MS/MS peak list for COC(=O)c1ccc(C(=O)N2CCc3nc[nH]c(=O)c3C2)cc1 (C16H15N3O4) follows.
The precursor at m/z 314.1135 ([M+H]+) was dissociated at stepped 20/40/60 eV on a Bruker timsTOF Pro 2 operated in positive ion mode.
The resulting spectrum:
75.0233 ... 12 (C6H3+), 77.0390 ... 10 (C6H5+), 80.0499 ... 34, 103.0186 ... 25 (C7H3O+), 108.0450 ... 100 (C6H6NO+), 119.0131 ... 11 (C7H3O2+), 120.0211 ... 13 (C5H2N3O+), 123.0559 ... 47 (C6H7N2O+),
135.0506 ... 81, 163.0401 ... 84 (C9H7O3+), 282.0874 ... 27 (C15H12N3O3+), 314.1144 ... 73 (C16H16N3O4+)
Ion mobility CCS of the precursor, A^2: 181.0
